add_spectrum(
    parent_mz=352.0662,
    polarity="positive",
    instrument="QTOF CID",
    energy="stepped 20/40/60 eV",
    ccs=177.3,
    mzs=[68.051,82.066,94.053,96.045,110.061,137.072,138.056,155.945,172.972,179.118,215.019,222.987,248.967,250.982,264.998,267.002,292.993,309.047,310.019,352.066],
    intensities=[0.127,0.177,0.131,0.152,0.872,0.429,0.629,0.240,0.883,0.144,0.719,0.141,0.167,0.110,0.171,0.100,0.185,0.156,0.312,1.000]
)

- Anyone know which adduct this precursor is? [M+H]+
- Formula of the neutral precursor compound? C15H18BrN3O2
- Top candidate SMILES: Cc1noc(C)c1CC(=O)N(c1ccc(Br)cn1)C(C)C
